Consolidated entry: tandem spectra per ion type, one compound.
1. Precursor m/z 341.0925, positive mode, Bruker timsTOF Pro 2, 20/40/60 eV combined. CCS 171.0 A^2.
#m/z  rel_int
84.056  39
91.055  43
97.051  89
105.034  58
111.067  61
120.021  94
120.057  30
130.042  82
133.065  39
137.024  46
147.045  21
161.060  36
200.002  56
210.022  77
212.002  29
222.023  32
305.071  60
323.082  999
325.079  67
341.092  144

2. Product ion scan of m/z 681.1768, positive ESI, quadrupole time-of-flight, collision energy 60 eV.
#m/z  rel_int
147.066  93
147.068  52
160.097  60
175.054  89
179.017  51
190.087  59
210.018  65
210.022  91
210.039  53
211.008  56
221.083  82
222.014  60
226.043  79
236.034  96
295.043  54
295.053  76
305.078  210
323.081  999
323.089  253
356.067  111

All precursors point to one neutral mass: 340.0852 from 341.0925 as [M+H]+; 340.0848 from 681.1768 as [2M+H]+.
Formula: C13H16N4O5S
Fragments: from the [M+H]+ precursor, 323.082 C13H15N4O4S+; 305.071 C13H13N4O3S+; 210.022 C9H8NO3S+; 111.067 C4H7N4+; 97.051 C3H5N4+
Smiles: CCOc1ccc(S(=O)(=O)NCc2cnnn2C)cc1C(=O)O
